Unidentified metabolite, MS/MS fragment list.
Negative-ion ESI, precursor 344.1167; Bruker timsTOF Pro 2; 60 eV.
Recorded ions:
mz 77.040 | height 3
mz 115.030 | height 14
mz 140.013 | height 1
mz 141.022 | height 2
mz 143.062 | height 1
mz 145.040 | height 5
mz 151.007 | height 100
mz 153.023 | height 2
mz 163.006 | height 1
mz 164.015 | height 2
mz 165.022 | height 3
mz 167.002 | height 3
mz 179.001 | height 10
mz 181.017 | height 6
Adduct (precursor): [M-H]-
Monoisotopic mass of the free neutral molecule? 345.1244
Parent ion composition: C18H19ClN3O2-
Major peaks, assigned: 181.017 C8H6ClN2O-, 179.001 C8H4ClN2O-, 151.007 C7H4ClN2-, 145.040 C8H5N2O-, 115.030 C7H3N2-
The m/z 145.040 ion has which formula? C8H5N2O-
Loss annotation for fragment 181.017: C10H13NO
Which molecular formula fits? C18H20ClN3O2
How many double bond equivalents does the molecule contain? 10
Predicted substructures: amide; aniline nitrogen; benzene ring; aryl chloride
Elucidated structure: CC(=O)Nc1ccc(Cl)cc1NCC(=O)NC(C)c1ccccc1
